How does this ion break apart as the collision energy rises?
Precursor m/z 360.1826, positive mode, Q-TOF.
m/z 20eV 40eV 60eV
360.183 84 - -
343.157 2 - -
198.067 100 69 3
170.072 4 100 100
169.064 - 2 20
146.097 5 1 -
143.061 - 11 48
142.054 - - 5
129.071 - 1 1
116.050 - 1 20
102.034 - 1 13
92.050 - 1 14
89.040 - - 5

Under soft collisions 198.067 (C11H8N3O+) leads; under hard collisions 170.072 (C10H8N3+) leads.
adduct: [M+H]+
fragments: 198.067 C11H8N3O+, 170.072 C10H8N3+, 143.061 C9H7N2+, 116.050 C8H6N+, 102.034 C7H4N+, 92.050 C6H6N+
formula: C21H21N5O
smiles: c1cnc(Nc2cccc(C(=O)N3CC(N)C(c4ccccc4)C3)c2)cn1
